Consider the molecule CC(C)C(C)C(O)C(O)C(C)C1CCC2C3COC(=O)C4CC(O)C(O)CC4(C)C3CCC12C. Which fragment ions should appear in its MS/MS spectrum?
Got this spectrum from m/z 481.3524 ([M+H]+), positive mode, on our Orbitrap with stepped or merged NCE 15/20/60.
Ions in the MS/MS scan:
mz,RelativeIntensity,Annotation
315.232,33,C21H31O2+
133.101,33,C10H13+
121.101,36,C9H13+
113.096,35,C7H13O+
107.085,49,C8H11+
105.070,40,C8H9+
95.085,100,C7H11+
93.070,56,C7H9+
81.070,47,C6H9+
71.085,44,C5H11+
67.054,32,C5H7+
